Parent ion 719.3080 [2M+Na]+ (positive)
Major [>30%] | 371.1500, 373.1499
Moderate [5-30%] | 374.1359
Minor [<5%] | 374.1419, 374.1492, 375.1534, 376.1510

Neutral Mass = 348.1605
Formula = C19H25ClN2O2
Instrument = Bruker timsTOF Pro 2
Collision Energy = 60 eV
Ccs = 259.3
